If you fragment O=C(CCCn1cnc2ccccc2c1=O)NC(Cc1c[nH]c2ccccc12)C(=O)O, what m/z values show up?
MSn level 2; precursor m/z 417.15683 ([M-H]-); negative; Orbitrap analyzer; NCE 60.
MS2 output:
  72.00848 ... 3 <C2H2NO2->
  74.02412 ... 19 <C2H4NO2->
  116.04997 ... 29 <C8H6N->
  117.04525 ... 3 <C7H5N2->
  142.06557 ... 9 <C10H8N->
  145.04010 ... 100 <C8H5N2O->
  159.09215 ... 3 <C10H11N2->
  203.08200 ... 5 <C11H11N2O2->
